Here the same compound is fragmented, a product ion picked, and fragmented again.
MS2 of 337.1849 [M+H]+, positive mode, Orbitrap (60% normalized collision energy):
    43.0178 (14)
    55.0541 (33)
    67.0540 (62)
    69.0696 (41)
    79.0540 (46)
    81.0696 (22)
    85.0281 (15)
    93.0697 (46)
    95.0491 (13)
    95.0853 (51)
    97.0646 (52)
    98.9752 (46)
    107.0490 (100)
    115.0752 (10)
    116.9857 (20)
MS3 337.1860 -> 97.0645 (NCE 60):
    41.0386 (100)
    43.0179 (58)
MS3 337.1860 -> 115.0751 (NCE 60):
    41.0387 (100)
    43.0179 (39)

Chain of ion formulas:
C15H29O8+ -(C9H20O7)-> C6H9O+
C15H29O8+ -(C9H18O6)-> C6H11O2+
FORMULA: C15H28O8
CLASS: Fatty Acyls / Fatty acyl glycosides
SMILES: C1(CO)OC(OCCC(CCO)C(C=C)CO)C(O)C(O)C1O
